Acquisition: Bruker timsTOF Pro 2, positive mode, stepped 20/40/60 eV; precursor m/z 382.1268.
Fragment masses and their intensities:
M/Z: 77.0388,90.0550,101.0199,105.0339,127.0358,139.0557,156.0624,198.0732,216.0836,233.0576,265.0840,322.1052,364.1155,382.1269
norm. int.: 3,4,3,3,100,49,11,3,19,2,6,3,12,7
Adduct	[M+H]+
Neutral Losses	H2O (water) to 364.1155
Diagnostic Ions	77.0388 = phenyl
Formula	C19H18F3NO4
Rdbe	10
Smiles	COc1ccc(CC(=O)N(CCC(=O)O)Cc2ccc(F)c(F)c2)cc1F
